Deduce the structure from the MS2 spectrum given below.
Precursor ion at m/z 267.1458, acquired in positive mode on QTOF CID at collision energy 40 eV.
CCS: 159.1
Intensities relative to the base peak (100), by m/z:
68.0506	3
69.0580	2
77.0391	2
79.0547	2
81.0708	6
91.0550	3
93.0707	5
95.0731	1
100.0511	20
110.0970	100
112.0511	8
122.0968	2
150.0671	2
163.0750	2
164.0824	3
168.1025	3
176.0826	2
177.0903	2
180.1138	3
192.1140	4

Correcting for [M+H]+, the parent compound comes out at 267.1458 - 1.0073 = 266.1385 Da.
Within 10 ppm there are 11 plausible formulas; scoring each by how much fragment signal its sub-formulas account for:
C9H19FN4O4 -1.9 ppm, 95%
C12H18N4O3 +2.4 ppm, 100%
C10H23N2O4P -3.8 ppm, 89%
C10H15FN8 -6.9 ppm, 96%
Peak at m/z 168.1025: consistent with C9H14NO2+ from C12H18N4O3, impossible for C10H15FN8.
Final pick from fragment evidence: C12H18N4O3, at +2.4 ppm, RDBE 6.
Taking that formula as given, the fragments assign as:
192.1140 C10H14N3O+, loss of C2H5NO2
168.1025 C9H14NO2+, loss of C3H5N3O
112.0511 C4H6N3O+, loss of C8H13NO2
110.0970 C7H12N+, loss of C5H7N3O3
100.0511 C3H6N3O+, loss of C9H13NO2
93.0707 C7H9+, loss of C5H10N4O3
81.0708 C6H9+, loss of C6H10N4O3
Answer: C12H18N4O3, Cn1c(C2C(C3CC3)CCN2C(=O)CO)n[nH]c1=O
